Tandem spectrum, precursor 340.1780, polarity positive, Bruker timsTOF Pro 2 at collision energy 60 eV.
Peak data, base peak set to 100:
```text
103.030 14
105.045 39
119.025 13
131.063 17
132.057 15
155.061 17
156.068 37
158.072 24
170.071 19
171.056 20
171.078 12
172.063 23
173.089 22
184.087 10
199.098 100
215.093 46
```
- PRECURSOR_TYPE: [M+H]+
- exact_mass_neutral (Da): 339.1695
- Calculated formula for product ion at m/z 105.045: C6H5N2+
- Give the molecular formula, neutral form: C18H21N5O2
- Structural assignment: Cc1cc(C)n(-c2ccc(-c3noc(CC4(O)CCCC4)n3)cn2)n1
